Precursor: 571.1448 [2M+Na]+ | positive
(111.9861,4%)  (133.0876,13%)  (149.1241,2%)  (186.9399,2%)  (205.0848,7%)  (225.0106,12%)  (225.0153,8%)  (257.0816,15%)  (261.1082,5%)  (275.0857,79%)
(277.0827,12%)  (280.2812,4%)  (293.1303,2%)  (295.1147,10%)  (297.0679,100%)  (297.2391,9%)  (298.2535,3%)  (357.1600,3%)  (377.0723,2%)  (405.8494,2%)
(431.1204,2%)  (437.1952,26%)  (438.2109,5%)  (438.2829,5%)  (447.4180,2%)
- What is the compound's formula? C14H14N2O2S
- SMILES: C(=O)(Nc1cccc(OCC(=C)C)c1)c1cscn1
- Molecule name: N-{3-[(2-methylprop-2-en-1-yl)oxy]phenyl}-1,3-thiazole-4-carboxamide
- Instrument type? Bruker timsTOF Pro 2
- Collision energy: 20/40/60 eV combined
- CCS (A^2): 221.0
